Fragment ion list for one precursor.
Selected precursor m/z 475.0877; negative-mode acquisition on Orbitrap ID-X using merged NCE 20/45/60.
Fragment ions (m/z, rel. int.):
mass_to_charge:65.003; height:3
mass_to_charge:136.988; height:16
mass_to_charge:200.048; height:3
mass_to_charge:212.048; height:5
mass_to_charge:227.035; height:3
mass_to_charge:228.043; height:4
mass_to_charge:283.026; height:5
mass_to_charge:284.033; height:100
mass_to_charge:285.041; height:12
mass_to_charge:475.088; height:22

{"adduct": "[M-H]-", "precursor_ion": "C22H19O12-", "formula": "C22H20O12", "rdbe": "13", "np_class": "Shikimates and Phenylpropanoids > Flavonoids", "groups": "ester; phenol; alcohol; methoxy; glycoside; benzene ring", "name": "Scutellarin methylester", "smiles": "COC(=O)C1OC(Oc2cc3oc(-c4ccc(O)cc4)cc(=O)c3c(O)c2O)C(O)C(O)C1O"}
